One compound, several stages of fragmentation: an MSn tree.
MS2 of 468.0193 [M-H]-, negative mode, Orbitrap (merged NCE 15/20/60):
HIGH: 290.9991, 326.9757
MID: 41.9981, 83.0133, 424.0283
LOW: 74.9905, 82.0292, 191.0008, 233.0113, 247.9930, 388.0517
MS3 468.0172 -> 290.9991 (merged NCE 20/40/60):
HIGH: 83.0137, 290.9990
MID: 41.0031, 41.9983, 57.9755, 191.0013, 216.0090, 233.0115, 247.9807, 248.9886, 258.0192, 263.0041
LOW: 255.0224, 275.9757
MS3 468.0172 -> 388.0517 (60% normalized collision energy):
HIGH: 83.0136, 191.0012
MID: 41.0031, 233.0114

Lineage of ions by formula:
C19H16Cl2N3O5S- -(CHClO2)-> C18H15ClN3O3S-
{"formula": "C19H17Cl2N3O5S", "name": "dicloxacillin", "smiles": "O=C(NC1C(=O)N2C1SC(C)(C)C2C(=O)O)c1c(-c2c(Cl)cccc2Cl)noc1C"}
